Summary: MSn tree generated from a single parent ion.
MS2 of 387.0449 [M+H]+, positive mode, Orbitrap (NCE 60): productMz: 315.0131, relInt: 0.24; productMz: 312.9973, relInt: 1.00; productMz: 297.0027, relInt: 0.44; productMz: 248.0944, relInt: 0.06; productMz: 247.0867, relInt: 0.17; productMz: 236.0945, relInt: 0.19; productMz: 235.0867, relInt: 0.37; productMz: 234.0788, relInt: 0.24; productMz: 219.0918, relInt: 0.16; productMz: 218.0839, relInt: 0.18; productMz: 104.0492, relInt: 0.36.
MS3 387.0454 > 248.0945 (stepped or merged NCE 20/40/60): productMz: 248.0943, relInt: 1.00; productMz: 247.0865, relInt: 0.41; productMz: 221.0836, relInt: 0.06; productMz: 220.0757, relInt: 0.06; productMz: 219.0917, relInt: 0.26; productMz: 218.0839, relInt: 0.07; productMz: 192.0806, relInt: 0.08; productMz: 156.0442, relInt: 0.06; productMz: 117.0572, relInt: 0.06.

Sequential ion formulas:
C17H16BrN4O2+ -(CH4BrN2O)-> C16H12N2O+
What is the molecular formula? C17H15BrN4O2
Connectivity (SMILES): NNC(=O)COc1ccc(Br)cc1-c1ccnn1-c1ccccc1
